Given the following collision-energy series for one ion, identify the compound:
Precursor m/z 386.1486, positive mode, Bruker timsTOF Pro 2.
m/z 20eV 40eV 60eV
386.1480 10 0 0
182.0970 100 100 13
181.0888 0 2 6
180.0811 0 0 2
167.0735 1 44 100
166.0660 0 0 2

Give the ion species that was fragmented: [M+H]+. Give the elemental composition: C21H18F3N3O. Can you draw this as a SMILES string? Cc1ccc(C(NC(=O)c2ccc(C(F)(F)F)nc2C)c2ccccn2)cc1.
